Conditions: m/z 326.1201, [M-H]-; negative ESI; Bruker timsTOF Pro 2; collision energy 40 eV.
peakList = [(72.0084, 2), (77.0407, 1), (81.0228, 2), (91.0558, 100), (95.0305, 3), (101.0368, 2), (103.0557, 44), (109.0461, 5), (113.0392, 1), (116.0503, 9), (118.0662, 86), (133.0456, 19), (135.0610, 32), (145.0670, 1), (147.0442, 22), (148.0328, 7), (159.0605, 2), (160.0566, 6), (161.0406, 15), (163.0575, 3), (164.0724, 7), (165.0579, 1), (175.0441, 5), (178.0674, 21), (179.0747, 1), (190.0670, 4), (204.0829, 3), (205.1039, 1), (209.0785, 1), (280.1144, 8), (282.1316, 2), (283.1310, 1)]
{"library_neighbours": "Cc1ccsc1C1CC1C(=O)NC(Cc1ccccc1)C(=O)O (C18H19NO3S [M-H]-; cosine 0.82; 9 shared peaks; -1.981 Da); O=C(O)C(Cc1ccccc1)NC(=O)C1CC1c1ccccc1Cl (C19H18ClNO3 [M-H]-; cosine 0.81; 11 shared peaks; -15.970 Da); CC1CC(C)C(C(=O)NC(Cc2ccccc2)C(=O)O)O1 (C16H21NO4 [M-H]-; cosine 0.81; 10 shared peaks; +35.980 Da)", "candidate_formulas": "C19H18FNO3 (+0.9 ppm), C12H26NO5PS (+1.4 ppm), C14H21F4NOS (-1.9 ppm), C19H21NO2S (-5.9 ppm), C13H20F3NO5 (-6.1 ppm); 47 CHNOPSFCl formulas within 10 ppm", "formula": "C19H18FNO3", "fragments": "118.0662 C8H8N-; 103.0557 C8H7-; 91.0558 C7H7-", "groups": "carboxylic acid; amide; benzene ring; aryl fluoride", "smiles": "O=C(O)C(Cc1ccccc1)NC(=O)C1CC1c1ccc(F)cc1"}
